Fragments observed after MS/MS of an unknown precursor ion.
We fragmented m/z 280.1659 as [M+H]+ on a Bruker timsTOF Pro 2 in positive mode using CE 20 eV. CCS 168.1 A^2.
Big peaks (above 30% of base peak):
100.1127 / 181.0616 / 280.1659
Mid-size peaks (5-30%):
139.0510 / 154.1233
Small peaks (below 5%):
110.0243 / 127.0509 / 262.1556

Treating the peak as [M+H]+ leaves a neutral of 280.1659 - 1.0073 = 279.1586 Da.
Got 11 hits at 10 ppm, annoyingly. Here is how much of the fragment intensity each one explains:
C14H21N3O3 +1.2 ppm, 100%
C9H22ClN7O +4.3 ppm, 100%
C8H22N7O2P +4.9 ppm, 87%
Tied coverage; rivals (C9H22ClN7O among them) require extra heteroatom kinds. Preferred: C14H21N3O3, +1.2 ppm, RDBE 6.
Working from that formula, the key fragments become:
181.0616 C8H9N2O3+, loss of C6H13N
154.1233 C9H16NO+, loss of C5H6N2O2
139.0510 C6H7N2O2+, loss of C8H15NO
100.1127 C6H14N+, loss of C8H8N2O3
Substructures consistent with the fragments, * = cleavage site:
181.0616 *C(=O)CCNC(=O)c1cc(C)no1
154.1233 *CCC(=O)N1CCCCCC1
139.0510 *CNC(=O)c1cc(C)no1
100.1127 *N1CCCCCC1
Best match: Cc1cc(C(=O)NCCC(=O)N2CCCCCC2)on1 [C14H21N3O3]
